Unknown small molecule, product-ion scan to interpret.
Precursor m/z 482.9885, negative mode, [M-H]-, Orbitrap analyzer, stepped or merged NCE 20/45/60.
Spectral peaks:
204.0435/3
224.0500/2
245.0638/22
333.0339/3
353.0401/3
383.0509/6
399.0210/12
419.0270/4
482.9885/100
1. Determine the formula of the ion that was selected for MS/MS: C19H11Cl2F2N4O3S-
2. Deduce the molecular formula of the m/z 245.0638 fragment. C12H7F2N4-
3. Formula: C19H12Cl2F2N4O3S
4. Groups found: alcohol; aniline nitrogen; sulfonamide; benzene ring; pyrimidine; aryl fluoride; aryl chloride
5. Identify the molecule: GCN2-IN-6
6. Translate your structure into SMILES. Nc1ncc(C#Cc2c(F)ccc(NS(=O)(=O)c3cc(Cl)cc(CO)c3Cl)c2F)cn1
